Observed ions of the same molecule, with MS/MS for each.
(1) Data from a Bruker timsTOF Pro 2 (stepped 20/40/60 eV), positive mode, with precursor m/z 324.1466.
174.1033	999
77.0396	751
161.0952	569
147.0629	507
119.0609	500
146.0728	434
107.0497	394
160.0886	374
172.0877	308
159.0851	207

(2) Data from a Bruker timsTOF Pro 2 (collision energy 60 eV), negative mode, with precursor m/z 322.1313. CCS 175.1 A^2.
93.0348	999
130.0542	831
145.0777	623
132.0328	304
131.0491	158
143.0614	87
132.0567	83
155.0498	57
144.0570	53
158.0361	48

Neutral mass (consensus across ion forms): 323.1393 from 324.1466 as [M+H]+, 323.1386 from 322.1313 as [M-H]-
Question: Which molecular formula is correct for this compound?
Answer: C17H17N5O2
Question: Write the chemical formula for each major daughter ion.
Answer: from the [M-H]- precursor, 144.0570 C8H6N3-; 93.0348 C6H5O-
Question: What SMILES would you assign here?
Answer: CCc1nnnn1-c1ccccc1NC(=O)COc1ccccc1
Question: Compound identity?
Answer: N-[2-(5-ethyl-1H-1,2,3,4-tetrazol-1-yl)phenyl]-2-phenoxyacetamide
